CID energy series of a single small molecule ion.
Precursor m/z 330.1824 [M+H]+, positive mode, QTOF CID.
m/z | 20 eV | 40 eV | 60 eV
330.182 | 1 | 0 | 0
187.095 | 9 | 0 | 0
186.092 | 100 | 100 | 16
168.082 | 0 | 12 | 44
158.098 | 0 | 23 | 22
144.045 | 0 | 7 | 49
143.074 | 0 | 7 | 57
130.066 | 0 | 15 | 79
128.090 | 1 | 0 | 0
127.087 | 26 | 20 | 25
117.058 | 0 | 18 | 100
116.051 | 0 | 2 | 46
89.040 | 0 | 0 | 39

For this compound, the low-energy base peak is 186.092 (C12H12NO+) and the high-energy base peak is 117.058 (C8H7N+).
Assigned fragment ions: 186.092 C12H12NO+, 168.082 C12H10N+, 158.098 C11H12N+, 144.045 C9H6NO+, 143.074 C10H9N+, 130.066 C9H8N+, 127.087 C6H11N2O+, 117.058 C8H7N+
Which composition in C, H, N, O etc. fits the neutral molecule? C18H23N3O3
SMILES: c12ccccc1cc(C(=O)OCC1CCCN1C(N)=O)n2CCC
